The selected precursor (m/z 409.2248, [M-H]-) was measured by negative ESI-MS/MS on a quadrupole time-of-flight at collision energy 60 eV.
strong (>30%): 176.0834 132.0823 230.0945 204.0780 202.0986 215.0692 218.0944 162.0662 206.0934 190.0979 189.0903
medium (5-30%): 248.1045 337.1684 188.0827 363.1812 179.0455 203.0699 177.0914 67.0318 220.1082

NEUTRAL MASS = 410.2318
FORMULA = C23H30N4O3
RDBE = 11
SMILES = Cc1nc(N2CCOCC2)[nH]c(=O)c1CCC(=O)NCC1(c2ccccc2)CCC1
